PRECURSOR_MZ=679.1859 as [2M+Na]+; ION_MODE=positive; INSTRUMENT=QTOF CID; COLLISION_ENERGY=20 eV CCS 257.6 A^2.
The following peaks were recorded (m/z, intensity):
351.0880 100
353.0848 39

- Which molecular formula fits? C18H17ClN2O2
